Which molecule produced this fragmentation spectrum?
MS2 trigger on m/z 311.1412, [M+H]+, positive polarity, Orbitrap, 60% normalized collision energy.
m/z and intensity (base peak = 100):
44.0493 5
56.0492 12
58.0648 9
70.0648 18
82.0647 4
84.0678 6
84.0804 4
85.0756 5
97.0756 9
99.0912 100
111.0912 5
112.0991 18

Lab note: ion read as [M+H]+, so M = 311.1412 - 1.0073 = 310.1339 Da.
Taking C15H22N2O3S from the 19 candidates at 5 ppm (-3.8 ppm error, RDBE 6).
Subformula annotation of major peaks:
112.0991 C6H12N2+, loss of C9H11O3S
99.0912 C5H11N2+, loss of C10H12O3S
97.0756 C5H9N2+, loss of C10H14O3S
84.0678 C4H8N2+, loss of C11H15O3S
70.0648 C4H8N+, loss of C11H15NO3S
58.0648 C3H8N+, loss of C12H15NO3S
56.0492 C3H6N+, loss of C12H17NO3S
Observed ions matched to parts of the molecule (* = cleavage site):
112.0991 *CCN1CCN(*)CC1
99.0912 *CN1CCN(*)CC1
97.0756 *CN1CCN(*)CC1
84.0678 *N1CCN(*)CC1
Record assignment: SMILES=c1(OCCN2CCN(S(=O)(=O)C3CC3)CC2)ccccc1; formula=C15H22N2O3S
